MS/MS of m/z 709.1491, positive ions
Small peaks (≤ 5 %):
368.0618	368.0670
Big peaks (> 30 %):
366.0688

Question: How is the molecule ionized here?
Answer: [2M+Na]+
Question: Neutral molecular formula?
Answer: C14H15F2N3O3S
Question: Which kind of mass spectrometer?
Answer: Bruker timsTOF Pro 2
Question: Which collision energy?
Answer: 20 eV
Question: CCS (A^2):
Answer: 249.8
